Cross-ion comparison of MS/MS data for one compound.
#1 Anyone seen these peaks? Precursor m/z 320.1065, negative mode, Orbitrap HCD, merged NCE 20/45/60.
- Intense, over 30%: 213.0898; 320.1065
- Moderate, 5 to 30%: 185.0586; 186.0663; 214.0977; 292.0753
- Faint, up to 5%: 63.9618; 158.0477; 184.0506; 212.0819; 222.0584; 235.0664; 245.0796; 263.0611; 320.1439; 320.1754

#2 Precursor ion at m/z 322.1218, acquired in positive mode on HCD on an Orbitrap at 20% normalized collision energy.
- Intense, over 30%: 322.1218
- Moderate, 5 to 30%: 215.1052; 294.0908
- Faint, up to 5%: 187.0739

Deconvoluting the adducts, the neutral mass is 321.1138 from 320.1065 as [M-H]-, 321.1145 from 322.1218 as [M+H]+.
Which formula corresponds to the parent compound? C15H19N3O3S
Which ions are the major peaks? from the [M-H]- precursor, 292.0753 C13H14N3O3S-; 214.0977 C12H12N3O-; 213.0898 C12H11N3O-; 186.0663 C10H8N3O-; 185.0586 C10H7N3O-
Which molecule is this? N-[3-(6-ethoxypyridazin-3-yl)phenyl]propane-1-sulfonamide
2D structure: CCCS(=O)(=O)Nc1cccc(-c2ccc(OCC)nn2)c1
